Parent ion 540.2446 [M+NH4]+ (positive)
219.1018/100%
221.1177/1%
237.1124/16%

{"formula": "C26H34O11", "class": "Lignans, neolignans and related compounds > Lignan glycosides", "np_class": "Shikimates and Phenylpropanoids; Lignans", "groups": "phenol; alcohol; methoxy; glycoside; benzene ring", "smiles": "COc1cc(C2c3cc(O)c(OC)cc3CC(CO)C2COC2OC(CO)C(O)C(O)C2O)ccc1O", "name": "Isolariciresinol 9'-O-glucoside", "reported_from": "Sedum sarmentosum, Eucalyptus globulus, Myrsine seguinii, among others", "instrument": "Orbitrap ID-X", "collision_energy": "15% (normalized)"}
